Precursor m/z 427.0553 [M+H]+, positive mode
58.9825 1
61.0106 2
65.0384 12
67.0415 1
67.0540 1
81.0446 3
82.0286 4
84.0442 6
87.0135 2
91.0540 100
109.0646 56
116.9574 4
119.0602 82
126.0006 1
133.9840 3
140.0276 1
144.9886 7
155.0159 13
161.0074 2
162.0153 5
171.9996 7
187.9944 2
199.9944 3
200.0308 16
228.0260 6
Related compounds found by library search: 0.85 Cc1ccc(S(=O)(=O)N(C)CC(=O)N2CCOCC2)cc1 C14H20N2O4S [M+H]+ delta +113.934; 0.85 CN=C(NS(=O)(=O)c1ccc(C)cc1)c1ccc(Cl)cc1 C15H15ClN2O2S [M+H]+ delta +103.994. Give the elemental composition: C16H18N4O4S3. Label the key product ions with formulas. 228.0260 C8H10N3OS2+, 200.0308 C7H10N3S2+, 171.9996 C5H6N3S2+, 162.0153 C4H8N3S2+, 155.0159 C7H7O2S+, 144.9886 C4H5N2S2+, 91.0540 C7H7+, 84.0442 C4H6NO+. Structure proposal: c1(SCC)nnc(NC(=O)C2CCC(=O)N2S(=O)(=O)c2ccc(C)cc2)s1. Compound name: N-[5-(ETHYLSULFANYL)-1,3,4-THIADIAZOL-2-YL]-1-(4-METHYLBENZENESULFONYL)-5-OXOPYRROLIDINE-2-CARBOXAMIDE. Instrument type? Orbitrap ID-X. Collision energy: 60% (normalized).
